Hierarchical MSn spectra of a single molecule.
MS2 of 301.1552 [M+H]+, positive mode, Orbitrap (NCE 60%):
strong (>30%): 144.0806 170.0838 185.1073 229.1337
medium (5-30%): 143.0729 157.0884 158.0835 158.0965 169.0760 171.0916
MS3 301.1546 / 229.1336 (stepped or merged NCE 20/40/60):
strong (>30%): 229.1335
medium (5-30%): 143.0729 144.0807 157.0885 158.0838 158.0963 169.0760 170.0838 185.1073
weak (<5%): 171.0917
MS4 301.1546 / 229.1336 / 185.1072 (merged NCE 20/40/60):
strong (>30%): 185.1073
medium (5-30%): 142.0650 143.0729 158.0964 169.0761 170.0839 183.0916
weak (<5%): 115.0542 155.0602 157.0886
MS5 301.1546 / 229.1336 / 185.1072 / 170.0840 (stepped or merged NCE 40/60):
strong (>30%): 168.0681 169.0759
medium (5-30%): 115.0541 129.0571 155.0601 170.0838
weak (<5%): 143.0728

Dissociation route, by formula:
C17H21N2O3+, minus C3H4O2 gives C14H17N2O+, minus C2H4O gives C12H13N2+, minus CH3 gives C11H10N2+
formula	C17H20N2O3
smiles	C1COCCN1c1c(C(=O)OCC)cnc2ccc(C)cc12
